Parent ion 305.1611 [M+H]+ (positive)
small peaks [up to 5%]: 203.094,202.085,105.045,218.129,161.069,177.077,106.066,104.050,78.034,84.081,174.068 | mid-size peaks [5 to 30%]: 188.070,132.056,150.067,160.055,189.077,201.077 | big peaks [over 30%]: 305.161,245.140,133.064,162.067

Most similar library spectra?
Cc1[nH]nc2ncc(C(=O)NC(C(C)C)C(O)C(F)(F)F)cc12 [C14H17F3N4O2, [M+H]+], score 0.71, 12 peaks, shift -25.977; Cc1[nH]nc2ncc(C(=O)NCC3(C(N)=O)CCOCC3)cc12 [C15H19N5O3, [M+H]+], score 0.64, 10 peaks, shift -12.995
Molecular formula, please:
C15H20N4O3
Elucidated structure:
O=C(OC)C(CC(C)C)NC(=O)c1cnc2n[nH]c(C)c2c1
Which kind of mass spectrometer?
Bruker timsTOF Pro 2
Energy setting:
20/40/60 eV combined
CCS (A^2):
181.9
